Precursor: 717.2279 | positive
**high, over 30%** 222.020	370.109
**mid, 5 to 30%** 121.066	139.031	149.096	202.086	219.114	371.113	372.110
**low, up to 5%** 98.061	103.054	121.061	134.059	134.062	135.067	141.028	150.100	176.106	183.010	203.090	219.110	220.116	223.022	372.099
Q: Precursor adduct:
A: [2M+Na]+
Q: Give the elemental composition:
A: C18H21NO4S
Q: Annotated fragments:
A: 370.109 C18H21NNaO4S+, 222.020 C8H9NNaO3S+, 149.096 C10H13O+, 121.066 C8H9O+
Q: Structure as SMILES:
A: CCOc1ccc(C(C)NC(=O)c2ccccc2S(C)(=O)=O)cc1
Q: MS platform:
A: Bruker timsTOF Pro 2
Q: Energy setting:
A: 60 eV
Q: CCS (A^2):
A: 258.0
